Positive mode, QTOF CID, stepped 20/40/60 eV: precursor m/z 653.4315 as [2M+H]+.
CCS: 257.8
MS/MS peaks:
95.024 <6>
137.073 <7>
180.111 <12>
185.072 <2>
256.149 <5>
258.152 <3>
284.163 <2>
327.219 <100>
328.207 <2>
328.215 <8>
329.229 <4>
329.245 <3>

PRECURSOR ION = C38H53N8O2+
FORMULA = C19H26N4O
RDBE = 9
GROUPS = amide, aniline nitrogen, benzene ring, piperazine, pyrazole
SMILES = CCC1CN(c2ccccc2)CCN1C(=O)c1ccn(C(C)C)n1
NAME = 2-ethyl-4-phenyl-1-[1-(propan-2-yl)-1H-pyrazole-3-carbonyl]piperazine
